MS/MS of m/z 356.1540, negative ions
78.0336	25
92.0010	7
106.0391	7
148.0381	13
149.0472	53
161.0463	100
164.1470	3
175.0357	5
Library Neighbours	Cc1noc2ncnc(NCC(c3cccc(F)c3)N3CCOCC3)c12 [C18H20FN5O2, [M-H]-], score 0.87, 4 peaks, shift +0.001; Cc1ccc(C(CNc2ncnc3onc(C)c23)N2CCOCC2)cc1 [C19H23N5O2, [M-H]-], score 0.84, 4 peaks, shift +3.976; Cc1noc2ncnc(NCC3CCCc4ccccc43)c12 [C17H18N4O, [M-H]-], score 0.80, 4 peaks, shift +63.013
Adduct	[M-H]-
Formula	C18H20FN5O2
Fragments	161.0463 C7H5N4O-; 149.0472 C6H5N4O-; 78.0336 C5H4N-
Smiles	Cc1noc2ncnc(NCC(c3ccc(F)cc3)N3CCOCC3)c12
Instrument	Bruker timsTOF Pro 2
Collision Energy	40 eV
Ccs	191.8
